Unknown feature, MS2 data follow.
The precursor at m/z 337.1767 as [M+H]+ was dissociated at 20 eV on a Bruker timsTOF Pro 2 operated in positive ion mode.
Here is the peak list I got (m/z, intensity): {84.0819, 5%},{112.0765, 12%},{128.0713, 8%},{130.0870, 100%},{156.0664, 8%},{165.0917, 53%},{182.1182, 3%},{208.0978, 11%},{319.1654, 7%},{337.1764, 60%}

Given [M+H]+, one obtains M = 337.1767 - 1.0073 = 336.1694 Da.
How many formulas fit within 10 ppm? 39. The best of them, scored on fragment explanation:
C10H24N8O3S +0.6 ppm, 98%
C17H24N2O5 +2.7 ppm, 98%
C15H26F2N2O2S +3.3 ppm, 98%
C11H25N6O4P +5.8 ppm, 92%
C10H21FN8O4 +7.3 ppm, 98%
Candidate C17H24N2O5 preferred (+2.7 ppm, RDBE 7); candidates such as C10H24N8O3S achieve the same coverage only with more heteroatom kinds.
Reading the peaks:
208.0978 C11H14NO3+, loss of C6H11NO2
165.0917 C10H13O2+, loss of C7H12N2O3
130.0870 C6H12NO2+, loss of C11H13NO3
128.0713 C6H10NO2+, loss of C11H15NO3
112.0765 C6H10NO+, loss of C11H15NO4
Fragment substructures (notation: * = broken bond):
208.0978 *C(=O)NCCc1ccc(OC)cc1OC
165.0917 *CCc1ccc(OC)cc1OC
130.0870 *N1CCCC(C(=O)O)C1
128.0713 *N1CCCC(C(=O)O)C1
We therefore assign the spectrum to OC(=O)C1CCCN(C(=O)NCCc2ccc(OC)cc2OC)C1, a compound of formula C17H24N2O5.
